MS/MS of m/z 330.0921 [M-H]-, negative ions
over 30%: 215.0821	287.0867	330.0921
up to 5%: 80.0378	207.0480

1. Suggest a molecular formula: C16H17N3O3S
2. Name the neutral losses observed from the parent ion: CHNO (isocyanic acid) to 287.0867
3. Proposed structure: NC(=O)Cc1csc(NC(=O)C2(c3ccccc3)CCCO2)n1
4. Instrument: Bruker timsTOF Pro 2
5. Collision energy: 20/40/60 eV combined
6. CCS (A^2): 181.9
